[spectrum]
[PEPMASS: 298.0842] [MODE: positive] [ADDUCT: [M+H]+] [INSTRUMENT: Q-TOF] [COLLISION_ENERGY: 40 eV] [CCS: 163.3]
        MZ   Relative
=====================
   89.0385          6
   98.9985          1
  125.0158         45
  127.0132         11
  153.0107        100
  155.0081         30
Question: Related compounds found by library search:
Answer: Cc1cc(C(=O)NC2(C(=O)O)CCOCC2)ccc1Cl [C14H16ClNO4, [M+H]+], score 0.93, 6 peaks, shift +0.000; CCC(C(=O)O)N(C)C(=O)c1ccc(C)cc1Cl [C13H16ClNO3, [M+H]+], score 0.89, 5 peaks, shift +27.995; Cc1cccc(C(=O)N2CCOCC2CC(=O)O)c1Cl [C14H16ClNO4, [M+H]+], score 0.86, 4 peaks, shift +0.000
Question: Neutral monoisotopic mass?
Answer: 297.0768
Question: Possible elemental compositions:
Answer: C14H16ClNO4 (+0.5 ppm), C12H12F5NO2 (-6.4 ppm), C20H11NO2 (-6.9 ppm); 42 CHNOPSFCl formulas within 10 ppm
Question: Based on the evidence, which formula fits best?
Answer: C14H16ClNO4
Question: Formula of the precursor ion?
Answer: C14H17ClNO4+
Question: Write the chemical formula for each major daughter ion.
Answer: 153.0107 C8H6ClO+, 125.0158 C7H6Cl+, 89.0385 C7H5+
Question: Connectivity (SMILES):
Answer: COC1(C(=O)O)CCN(C(=O)c2cccc(C)c2Cl)C1
Question: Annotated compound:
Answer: 1-(2-chloro-3-methylbenzoyl)-3-methoxypyrrolidine-3-carboxylic acid
